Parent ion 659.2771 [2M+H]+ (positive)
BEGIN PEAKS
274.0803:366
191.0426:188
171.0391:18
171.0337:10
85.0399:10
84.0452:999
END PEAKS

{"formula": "C15H18F3N3O2", "fragments": "274.0803 C11H11F3N3O2+, 191.0426 C7H6F3N2O+, 84.0452 C4H6NO+", "groups": "amide; lactam; pyridine; trifluoromethyl", "smiles": "C1(=O)CC(NC(=O)c2ccncc2C(F)(F)F)CN1C(C)(C)C", "instrument": "Bruker timsTOF Pro 2", "collision_energy": "60 eV", "ccs": "233.0"}
